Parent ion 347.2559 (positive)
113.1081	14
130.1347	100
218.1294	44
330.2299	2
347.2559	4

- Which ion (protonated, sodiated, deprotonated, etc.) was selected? [M+H]+
- Candidate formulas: C18H30N6O (+1.5 ppm), C22H34O3 (-6.3 ppm), C15H34N6OS (-8.3 ppm), C19H35FO4 (-9.6 ppm); 15 CHNOPSFCl formulas within 10 ppm
- MolecularFormula: C18H30N6O
- Key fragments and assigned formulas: 218.1294 C12H16N3O+; 130.1347 C6H16N3+; 113.1081 C6H13N2+
- What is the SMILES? Cc1ccc(N2CCC(NC(=O)N3CCN(C)CC3CN)CC2)nc1
- Instrument: Bruker timsTOF Pro 2
- Which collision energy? 20 eV
- CCS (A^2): 277.7
